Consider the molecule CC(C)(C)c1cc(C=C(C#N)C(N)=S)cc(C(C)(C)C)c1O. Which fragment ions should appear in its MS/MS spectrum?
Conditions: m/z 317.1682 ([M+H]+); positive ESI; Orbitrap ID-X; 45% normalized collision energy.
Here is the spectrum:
**+++ over 30%** 57.070
**++ 5 to 30%** 146.060, 188.017, 205.043, 211.099, 244.079, 261.107, 300.143
